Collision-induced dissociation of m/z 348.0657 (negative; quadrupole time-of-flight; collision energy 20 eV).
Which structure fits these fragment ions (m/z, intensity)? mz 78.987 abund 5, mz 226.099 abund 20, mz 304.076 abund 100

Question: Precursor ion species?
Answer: [M-H]-
Question: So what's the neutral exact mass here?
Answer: 349.0732
Question: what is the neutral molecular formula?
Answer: C15H15N3O5S
Question: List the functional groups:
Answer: carboxylic acid; amide; aniline nitrogen; sulfonamide; benzene ring; pyridine
Question: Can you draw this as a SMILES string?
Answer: Cc1ccc(NS(C)(=O)=O)c(NC(=O)c2cccc(C(=O)O)n2)c1
